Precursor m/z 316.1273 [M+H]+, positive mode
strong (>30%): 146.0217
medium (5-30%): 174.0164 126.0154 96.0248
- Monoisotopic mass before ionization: 315.1195
- Suggest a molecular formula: C14H16F3N3O2
- Label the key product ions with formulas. 174.0164 C7H3F3NO+; 146.0217 C6H3F3N+; 126.0154 C6H2F2N+
- What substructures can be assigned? amide, pyridine, piperidine, trifluoromethyl
- Any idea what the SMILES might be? CC1CCC(C(N)=O)CN1C(=O)c1ccc(C(F)(F)F)nc1
- Instrument: Bruker timsTOF Pro 2
- Which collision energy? 60 eV
- Collision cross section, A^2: 168.0
